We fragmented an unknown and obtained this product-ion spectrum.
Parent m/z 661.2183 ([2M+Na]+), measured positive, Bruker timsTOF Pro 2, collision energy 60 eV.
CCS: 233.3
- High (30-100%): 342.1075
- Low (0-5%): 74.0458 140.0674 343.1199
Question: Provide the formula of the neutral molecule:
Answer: C15H17N3O5
Question: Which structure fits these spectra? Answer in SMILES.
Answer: COC(=O)CC(C)NC(=O)Cn1c(=O)[nH]c2ccccc2c1=O
